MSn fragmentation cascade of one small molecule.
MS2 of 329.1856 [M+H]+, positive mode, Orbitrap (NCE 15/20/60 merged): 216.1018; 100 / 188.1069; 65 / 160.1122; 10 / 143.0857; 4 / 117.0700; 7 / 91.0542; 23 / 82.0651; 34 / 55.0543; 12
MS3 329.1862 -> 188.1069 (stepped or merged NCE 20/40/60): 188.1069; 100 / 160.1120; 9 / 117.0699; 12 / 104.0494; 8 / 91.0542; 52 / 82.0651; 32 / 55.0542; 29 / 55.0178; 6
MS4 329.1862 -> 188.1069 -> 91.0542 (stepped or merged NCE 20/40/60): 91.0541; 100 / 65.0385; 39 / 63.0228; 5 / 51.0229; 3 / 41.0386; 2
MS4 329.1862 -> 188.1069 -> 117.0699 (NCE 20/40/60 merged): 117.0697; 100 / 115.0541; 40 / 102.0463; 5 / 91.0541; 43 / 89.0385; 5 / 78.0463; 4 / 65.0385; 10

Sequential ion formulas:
C19H25N2O3+ -(C7H11NO2)-> C12H14NO+ -(C5H7NO)-> C7H7+
C19H25N2O3+ -(C7H11NO2)-> C12H14NO+ -(C3H5NO)-> C9H9+
{"formula": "C19H24N2O3", "smiles": "O=C(NCC1C2COCC12)C(c1ccccc1)N1CCCCC1=O"}
